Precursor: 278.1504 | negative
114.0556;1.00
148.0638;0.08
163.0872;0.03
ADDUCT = [M-H]-
FORMULA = C14H21N3O3
FRAGMENTS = 163.0872 C9H11N2O-, 148.0638 C8H8N2O-, 114.0556 C5H8NO2-
GROUPS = carboxylic acid, amide, pyrrolidine, pyrazole
SMILES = Cc1nn(C)c(C)c1CCC(=O)N1CCCC1C(=O)O
INSTRUMENT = Orbitrap ID-X
COLLISION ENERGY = 60% (normalized)
